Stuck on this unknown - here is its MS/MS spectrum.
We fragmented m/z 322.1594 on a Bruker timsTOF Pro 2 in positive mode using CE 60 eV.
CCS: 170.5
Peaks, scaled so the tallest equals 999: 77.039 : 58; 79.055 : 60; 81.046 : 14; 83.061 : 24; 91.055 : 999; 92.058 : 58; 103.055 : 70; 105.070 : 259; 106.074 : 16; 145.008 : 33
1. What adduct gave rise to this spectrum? [M+H]+
2. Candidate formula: C16H23N3O2S
3. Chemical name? N-(2-benzyl-3-methylbutyl)-1-methyl-1H-pyrazole-4-sulfonamide
4. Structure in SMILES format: CC(C)C(CNS(=O)(=O)c1cnn(C)c1)Cc1ccccc1
